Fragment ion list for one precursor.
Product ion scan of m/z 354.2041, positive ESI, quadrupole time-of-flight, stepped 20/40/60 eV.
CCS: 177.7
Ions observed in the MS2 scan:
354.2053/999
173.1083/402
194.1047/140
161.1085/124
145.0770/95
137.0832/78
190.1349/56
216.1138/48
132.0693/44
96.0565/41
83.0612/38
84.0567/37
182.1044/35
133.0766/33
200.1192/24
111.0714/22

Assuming [M+H]+, what neutral mass results? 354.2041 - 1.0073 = 353.1968 Da.
A 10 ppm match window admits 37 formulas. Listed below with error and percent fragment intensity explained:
C18H23N7O +1.2 ppm, 98%
C15H24FN7O2 -2.1 ppm, 98%
C16H28N5O2P -3.5 ppm, 98%
C15H27N7OS -8.4 ppm, 98%
Tie-break: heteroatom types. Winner C18H23N7O (+1.2 ppm, RDBE 11); runner-up C15H24FN7O2 needs more element kinds.
Fragment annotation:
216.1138 C12H14N3O+, loss of C6H10N4
194.1047 C8H12N5O+, loss of C10H12N2
190.1349 C11H16N3+, loss of C7H8N4O
173.1083 C11H13N2+, loss of C7H11N5O
161.1085 C10H13N2+, loss of C8H11N5O
145.0770 C9H9N2+, loss of C9H15N5O
137.0832 C6H9N4+, loss of C12H15N3O
132.0693 C8H8N2+, loss of C10H16N5O
96.0565 C4H6N3+, loss of C14H18N4O
Putative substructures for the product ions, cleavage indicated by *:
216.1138 *C(=O)NCCc1nc2ccccc2n1CC
194.1047 *CNC(=O)C1Cn2c(C)nnc2CN1
190.1349 *NCCc1nc2ccccc2n1CC
173.1083 *CCc1nc2ccccc2n1CC
Confirmed: CCn1c(CCNC(=O)C2Cn3c(C)nnc3CN2)nc2ccccc21 (C18H23N7O).
